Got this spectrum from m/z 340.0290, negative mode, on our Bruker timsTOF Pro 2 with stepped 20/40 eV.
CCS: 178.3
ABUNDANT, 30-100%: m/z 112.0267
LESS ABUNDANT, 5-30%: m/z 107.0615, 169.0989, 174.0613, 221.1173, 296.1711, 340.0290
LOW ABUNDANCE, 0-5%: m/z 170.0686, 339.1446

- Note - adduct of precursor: [M-H]-
- Identify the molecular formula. C13H16BrN3O3
- MS2 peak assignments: 221.1173 C11H15N3O2-
- Key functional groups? amide, furan, aryl bromide
- Structure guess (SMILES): CC(NC(=O)C(C)(C)C)c1nc(-c2ccc(Br)o2)no1
- Which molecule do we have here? N-{1-[3-(5-bromofuran-2-yl)-1,2,4-oxadiazol-5-yl]ethyl}-2,2-dimethylpropanamide
